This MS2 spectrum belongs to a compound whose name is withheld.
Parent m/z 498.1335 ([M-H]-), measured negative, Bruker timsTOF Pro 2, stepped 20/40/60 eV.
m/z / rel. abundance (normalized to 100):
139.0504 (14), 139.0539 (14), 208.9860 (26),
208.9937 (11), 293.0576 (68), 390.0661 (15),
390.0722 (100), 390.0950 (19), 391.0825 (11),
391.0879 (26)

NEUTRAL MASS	499.1389
PRECURSOR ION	C22H23F3N3O5S-
FRAGMENTS	293.0576 C11H12F3N2O2S-; 139.0504 C6H7N2O2-
FORMULA	C22H24F3N3O5S
RDBE	11
SMILES	CC(NC(=O)OCc1ccccc1)C(=O)N1CCN(S(=O)(=O)c2cccc(C(F)(F)F)c2)CC1
